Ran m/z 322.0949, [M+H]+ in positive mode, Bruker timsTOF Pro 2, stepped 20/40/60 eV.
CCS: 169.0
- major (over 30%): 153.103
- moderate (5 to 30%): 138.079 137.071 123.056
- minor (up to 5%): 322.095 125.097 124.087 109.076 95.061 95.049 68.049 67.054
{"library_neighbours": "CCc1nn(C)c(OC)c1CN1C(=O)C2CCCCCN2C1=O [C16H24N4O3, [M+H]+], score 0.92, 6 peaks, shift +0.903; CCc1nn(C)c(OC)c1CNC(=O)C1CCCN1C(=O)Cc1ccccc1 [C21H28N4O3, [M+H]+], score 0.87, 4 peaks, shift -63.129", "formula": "C11H14F3N5OS", "rdbe": "6", "smiles": "CCc1nn(C)c(OC)c1CNc1nnc(C(F)(F)F)s1", "name": "N-[(3-ethyl-5-methoxy-1-methyl-1H-pyrazol-4-yl)methyl]-5-(trifluoromethyl)-1,3,4-thiadiazol-2-amine"}
